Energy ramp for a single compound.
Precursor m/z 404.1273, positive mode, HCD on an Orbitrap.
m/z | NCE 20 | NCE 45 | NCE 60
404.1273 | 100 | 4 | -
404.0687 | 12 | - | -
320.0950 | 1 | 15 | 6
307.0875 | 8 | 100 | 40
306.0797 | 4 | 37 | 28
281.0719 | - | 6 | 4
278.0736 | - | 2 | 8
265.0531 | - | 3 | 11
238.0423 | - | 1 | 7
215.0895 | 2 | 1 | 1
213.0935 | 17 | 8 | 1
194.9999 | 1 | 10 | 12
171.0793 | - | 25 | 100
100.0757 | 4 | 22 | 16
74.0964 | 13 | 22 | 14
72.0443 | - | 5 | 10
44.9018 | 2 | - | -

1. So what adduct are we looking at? [M+H]+
2. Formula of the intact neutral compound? C22H18ClN5O
3. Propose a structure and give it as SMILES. Cc1nnc(CC2C=C(c3ccc(Cl)cc3)c3ccccc3-n3c(C)nnc32)o1
4. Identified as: BET-BAY 002
